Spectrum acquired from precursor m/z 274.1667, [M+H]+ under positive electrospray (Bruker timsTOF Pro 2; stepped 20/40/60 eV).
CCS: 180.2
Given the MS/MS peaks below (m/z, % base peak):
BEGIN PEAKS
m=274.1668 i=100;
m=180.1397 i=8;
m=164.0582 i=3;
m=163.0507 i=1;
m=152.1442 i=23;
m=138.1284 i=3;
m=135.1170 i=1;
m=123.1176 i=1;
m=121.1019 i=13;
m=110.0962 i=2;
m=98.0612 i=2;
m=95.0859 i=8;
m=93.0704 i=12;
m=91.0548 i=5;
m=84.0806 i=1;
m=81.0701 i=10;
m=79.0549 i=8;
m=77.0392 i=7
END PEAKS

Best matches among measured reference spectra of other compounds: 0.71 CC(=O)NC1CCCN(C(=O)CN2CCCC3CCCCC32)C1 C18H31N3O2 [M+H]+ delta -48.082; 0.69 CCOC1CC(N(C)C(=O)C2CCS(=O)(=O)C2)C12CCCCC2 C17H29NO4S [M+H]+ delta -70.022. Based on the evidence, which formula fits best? C14H19N5O. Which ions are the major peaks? 152.1442 C10H18N+, 121.1019 C9H13+, 93.0704 C7H9+. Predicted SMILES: N#Cc1ncn(CC(=O)NC2CC2C2CCCCC2)n1.
